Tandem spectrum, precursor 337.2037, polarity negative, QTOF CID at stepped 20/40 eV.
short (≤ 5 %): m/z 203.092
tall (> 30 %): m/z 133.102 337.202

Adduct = [M-H]-
Formula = C20H26N4O
Fragments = 203.092 C10H11N4O-; 133.102 C10H13-
Smiles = Cc1cc(C)c(CC(=O)NCC2CCCN2c2cccnn2)c(C)c1
